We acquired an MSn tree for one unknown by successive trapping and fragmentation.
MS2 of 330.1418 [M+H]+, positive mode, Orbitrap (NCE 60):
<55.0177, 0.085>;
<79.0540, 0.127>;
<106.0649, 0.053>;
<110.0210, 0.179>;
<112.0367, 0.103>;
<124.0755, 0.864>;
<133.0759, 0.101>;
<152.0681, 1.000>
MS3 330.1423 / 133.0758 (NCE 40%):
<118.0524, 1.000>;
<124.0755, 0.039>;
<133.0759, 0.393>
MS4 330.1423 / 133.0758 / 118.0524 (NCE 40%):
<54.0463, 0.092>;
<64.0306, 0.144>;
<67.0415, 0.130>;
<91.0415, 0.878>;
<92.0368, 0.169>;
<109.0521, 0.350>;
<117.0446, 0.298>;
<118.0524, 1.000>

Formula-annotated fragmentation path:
C15H19F3N3O2+, minus C7H10F3NO2 gives C8H9N2+, minus CH3 gives C7H6N2+
1. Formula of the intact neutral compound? C15H18F3N3O2
2. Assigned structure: CCc1ccnc(C(=O)NC2CCCN(CC(F)(F)F)C2=O)c1
